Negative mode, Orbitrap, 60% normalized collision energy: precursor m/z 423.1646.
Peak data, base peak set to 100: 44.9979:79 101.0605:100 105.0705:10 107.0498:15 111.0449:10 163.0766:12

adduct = [M+HCOO]-
formula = C20H26O7
fragments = 163.0766 C10H11O2-; 111.0449 C6H7O2-; 107.0498 C7H7O-; 105.0705 C8H9-; 101.0605 C5H9O2-; 44.9979 CHO2-
class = Lipids and lipid-like molecules > Prenol lipids > Terpene lactones
groups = ester; lactone; ketone; alcohol
smiles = C=C1C(=O)OC2C1CC(=O)C(C)C(O)(C(=O)C=CC)C2OC(=O)C(C)CC
